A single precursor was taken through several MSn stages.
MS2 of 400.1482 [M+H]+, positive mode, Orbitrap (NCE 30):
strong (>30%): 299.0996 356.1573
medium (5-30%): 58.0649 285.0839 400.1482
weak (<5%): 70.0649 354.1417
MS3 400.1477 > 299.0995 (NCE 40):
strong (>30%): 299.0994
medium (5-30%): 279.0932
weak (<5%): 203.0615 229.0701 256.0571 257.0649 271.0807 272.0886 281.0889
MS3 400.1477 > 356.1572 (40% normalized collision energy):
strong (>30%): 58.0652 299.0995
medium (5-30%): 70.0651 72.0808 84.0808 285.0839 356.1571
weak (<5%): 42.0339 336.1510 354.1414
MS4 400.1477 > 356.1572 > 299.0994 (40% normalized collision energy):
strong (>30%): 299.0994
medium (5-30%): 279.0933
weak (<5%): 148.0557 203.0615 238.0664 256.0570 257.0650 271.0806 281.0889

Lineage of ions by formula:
C21H20F2N3O3+ -(C4H7NO2)-> C17H13F2N2O+
C21H20F2N3O3+ -(CO2)-> C20H20F2N3O+ -(C3H7N)-> C17H13F2N2O+
Formula	C21H19F2N3O3
Class	Phenylquinolines
Smiles	CN1CCN(c2cc3c(cc2F)c(=O)c(C(=O)O)cn3-c2ccc(F)cc2)CC1
Name	Difloxacin
